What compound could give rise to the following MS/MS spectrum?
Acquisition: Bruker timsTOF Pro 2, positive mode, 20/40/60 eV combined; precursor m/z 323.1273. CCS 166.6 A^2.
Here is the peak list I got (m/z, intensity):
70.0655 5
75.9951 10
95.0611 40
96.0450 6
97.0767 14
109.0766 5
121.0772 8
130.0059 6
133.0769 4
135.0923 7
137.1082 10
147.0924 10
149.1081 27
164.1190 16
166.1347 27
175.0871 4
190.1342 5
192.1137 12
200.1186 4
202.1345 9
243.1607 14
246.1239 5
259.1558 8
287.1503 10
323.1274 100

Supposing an [M+H]+ ion, M works out to 323.1273 - 1.0073 = 322.1200 Da.
Accurate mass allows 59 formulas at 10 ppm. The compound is C15H19ClN4O2 (+1.1 ppm, 8 rings plus double bonds).
Sub-formulas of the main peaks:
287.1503 C15H19N4O2+, loss of hydrogen chloride (ClH)
243.1607 C14H19N4+, loss of CHClO2
192.1137 C10H14N3O+, loss of C5H6ClNO
166.1347 C9H16N3+, loss of C6H4ClNO2
164.1190 C9H14N3+, loss of C6H6ClNO2
149.1081 C9H13N2+, loss of C6H7ClN2O2
147.0924 C9H11N2+, loss of C6H9ClN2O2
97.0767 C5H9N2+, loss of C10H11ClN2O2
95.0611 C5H7N2+, loss of C10H13ClN2O2
Pretty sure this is Cc1cc(C2CCCN(C(=O)Cc3c(C)noc3Cl)C2)[nH]n1 - formula checks out as C15H19ClN4O2.
